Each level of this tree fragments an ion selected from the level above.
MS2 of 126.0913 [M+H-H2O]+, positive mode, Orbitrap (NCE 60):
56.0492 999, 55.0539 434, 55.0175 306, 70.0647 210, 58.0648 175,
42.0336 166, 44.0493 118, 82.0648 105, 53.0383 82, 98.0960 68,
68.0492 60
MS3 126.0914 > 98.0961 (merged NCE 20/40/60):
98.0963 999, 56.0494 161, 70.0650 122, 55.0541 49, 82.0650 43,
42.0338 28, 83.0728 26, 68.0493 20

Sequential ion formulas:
C7H12NO+ -(CO)-> C6H12N+
1. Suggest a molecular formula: C7H13NO2
2. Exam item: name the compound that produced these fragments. 2-Methylpiperidine-3-carboxylic acid
3. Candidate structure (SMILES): CC1NCCCC1C(=O)O
